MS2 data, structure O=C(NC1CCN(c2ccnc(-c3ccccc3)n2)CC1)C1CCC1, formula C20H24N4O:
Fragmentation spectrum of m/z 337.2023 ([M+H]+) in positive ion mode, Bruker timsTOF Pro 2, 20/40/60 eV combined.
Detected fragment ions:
Strong [over 30%] at m/z 184.088 [C11H10N3+], 337.203 [C20H25N4O+].
Medium [5 to 30%] at m/z 155.061 [C10H7N2+], 172.088 [C10H10N3+], 210.103 [C13H12N3+], 238.135 [C15H16N3+], 255.161 [C15H19N4+], 309.171 [C18H21N4O+].
Weak [up to 5%] at m/z 157.076 [C10H9N2+].
